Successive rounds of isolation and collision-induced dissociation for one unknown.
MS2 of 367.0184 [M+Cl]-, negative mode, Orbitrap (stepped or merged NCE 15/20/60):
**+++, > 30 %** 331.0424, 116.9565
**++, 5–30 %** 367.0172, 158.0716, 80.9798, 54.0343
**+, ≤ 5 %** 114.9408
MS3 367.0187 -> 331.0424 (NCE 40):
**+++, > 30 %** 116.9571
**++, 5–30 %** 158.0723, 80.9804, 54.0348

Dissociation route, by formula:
C15H13Cl2N4OS- -(ClH)-> C15H12ClN4OS-
formula	C15H13ClN4OS
smiles	Cn1nc(-c2ccncc2)cc1CNC(=O)c1ccc(Cl)s1
